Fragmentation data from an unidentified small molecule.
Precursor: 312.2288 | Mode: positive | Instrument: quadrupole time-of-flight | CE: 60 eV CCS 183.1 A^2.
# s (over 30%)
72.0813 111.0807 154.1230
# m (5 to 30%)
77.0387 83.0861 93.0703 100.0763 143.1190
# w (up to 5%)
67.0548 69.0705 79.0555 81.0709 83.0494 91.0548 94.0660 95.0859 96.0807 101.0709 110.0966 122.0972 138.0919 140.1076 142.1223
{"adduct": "[M+H]+", "formula": "C16H29N3O3", "smiles": "CC(C)NC(=O)CN(C)CC(=O)N1CCC2(CCCOC2)C1"}
